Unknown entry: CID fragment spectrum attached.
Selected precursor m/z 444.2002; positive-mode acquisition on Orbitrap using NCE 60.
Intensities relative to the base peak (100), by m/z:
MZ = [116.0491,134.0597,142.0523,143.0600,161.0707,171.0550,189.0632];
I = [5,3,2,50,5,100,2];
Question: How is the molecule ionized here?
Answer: [M+H]+
Question: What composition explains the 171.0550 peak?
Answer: C10H7N2O+
Question: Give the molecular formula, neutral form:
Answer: C23H24F3N5O
Question: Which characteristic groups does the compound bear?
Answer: amide, benzene ring, pyridine, piperidine, pyrazole, trifluoromethyl
Question: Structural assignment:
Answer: CN(CC1CCN(C(=O)c2cccc(-n3cccn3)c2)CC1)c1cc(C(F)(F)F)ccn1
